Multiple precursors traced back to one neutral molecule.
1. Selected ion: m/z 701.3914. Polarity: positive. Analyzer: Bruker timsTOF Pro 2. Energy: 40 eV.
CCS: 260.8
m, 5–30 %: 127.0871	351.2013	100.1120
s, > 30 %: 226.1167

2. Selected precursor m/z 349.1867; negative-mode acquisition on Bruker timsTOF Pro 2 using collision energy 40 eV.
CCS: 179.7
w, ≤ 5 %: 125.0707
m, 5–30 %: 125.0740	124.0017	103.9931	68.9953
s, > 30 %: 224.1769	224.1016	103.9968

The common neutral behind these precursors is 350.1921 from 701.3914 as [2M+H]+, 350.1940 from 349.1867 as [M-H]-.
Formula: C15H25F3N4O2
Fragments: from the [2M+H]+ precursor, 226.1167 C8H15F3N3O+, 127.0871 C6H11N2O+, 100.1120 C6H14N+
Smiles: O=C(NC1CCCCC1)NC1CCN(C(=O)NCC(F)(F)F)CC1
